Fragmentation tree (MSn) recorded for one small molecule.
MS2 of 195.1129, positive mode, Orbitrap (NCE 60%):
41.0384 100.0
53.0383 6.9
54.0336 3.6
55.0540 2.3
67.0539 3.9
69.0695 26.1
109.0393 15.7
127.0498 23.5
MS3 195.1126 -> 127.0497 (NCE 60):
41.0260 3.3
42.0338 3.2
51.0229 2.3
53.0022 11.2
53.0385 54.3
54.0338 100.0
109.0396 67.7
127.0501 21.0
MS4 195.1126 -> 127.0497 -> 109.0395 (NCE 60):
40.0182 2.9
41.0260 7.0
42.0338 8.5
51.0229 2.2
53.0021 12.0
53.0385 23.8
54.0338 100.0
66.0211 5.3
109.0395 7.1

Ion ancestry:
C10H15N2O2+ -(C5H8)-> C5H7N2O2+ -(H2O)-> C5H5N2O+
- Identify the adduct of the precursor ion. [M+H]+
- Based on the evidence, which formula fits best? C10H14N2O2
- Annotated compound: 1-(1-cyclopropylethyl)-5-methyl-1H-pyrazole-3-carboxylic acid
- Output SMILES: Cc1cc(C(=O)O)nn1C(C)C1CC1
